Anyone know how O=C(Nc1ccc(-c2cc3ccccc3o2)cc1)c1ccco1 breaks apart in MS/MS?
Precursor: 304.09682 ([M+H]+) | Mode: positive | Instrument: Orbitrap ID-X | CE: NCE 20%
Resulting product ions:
> 30 % at m/z 304.09695 [C19H14NO3+].
5–30 % at m/z 95.01241 [C5H3O2+]	276.10202 [C18H14NO2+]	208.07553 [C14H10NO+].
≤ 5 % at m/z 183.08022	236.07062 [C15H10NO2+].
